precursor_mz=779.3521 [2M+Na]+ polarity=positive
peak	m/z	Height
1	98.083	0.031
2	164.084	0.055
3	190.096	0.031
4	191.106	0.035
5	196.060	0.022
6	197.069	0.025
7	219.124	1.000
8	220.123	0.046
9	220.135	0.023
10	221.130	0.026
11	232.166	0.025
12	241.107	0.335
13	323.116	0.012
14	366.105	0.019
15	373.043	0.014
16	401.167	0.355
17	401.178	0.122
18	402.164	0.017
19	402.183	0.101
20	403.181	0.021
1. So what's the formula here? C20H22N6O2
2. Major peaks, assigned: 241.107 C11H14N4NaO+, 219.124 C11H15N4O+, 164.084 C8H10N3O+, 98.083 C5H10N2+
3. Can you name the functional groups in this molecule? amide, tertiary amine, benzene ring, piperazine
4. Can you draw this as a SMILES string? Cc1ccc(-c2noc(CN3CCN(C(=O)c4cnc(C)cn4)CC3)n2)cc1
5. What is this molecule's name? 2-methyl-5-(4-{[3-(4-methylphenyl)-1,2,4-oxadiazol-5-yl]methyl}piperazine-1-carbonyl)pyrazine
6. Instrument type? Bruker timsTOF Pro 2
7. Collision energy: 60 eV
8. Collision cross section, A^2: 259.3
